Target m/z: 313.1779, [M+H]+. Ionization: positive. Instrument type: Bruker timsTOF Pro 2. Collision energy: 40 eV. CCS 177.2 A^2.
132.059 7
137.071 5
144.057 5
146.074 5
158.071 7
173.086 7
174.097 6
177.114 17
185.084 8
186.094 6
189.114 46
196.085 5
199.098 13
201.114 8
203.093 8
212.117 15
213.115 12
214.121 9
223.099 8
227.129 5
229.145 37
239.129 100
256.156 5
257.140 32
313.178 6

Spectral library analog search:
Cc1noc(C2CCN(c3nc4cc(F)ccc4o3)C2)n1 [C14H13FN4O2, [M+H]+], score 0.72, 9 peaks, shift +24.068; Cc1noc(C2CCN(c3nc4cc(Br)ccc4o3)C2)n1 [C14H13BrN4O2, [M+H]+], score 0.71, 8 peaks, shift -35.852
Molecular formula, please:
C16H20N6O
Can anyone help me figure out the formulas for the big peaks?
257.140 C14H17N4O+, 229.145 C13H17N4+, 213.115 C12H13N4+, 212.117 C13H14N3+, 199.098 C11H11N4+, 189.114 C10H13N4+, 185.084 C10H9N4+, 177.114 C9H13N4+
Proposed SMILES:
CCc1nnc(N2CCC(c3nc(C)no3)C2)c(C#N)c1CC
